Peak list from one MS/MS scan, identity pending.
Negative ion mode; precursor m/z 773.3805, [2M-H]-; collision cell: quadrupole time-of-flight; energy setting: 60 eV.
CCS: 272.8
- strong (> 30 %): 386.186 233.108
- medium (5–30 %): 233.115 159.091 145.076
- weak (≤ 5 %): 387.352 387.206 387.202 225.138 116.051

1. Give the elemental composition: C24H25N3O2
2. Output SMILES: Cc1ccc(-c2nn(-c3ccccc3)cc2CNC2CC3(C2)CC3C(=O)O)cc1
3. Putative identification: 5-({[3-(4-methylphenyl)-1-phenyl-1H-pyrazol-4-yl]methyl}amino)spiro[2.3]hexane-1-carboxylic acid
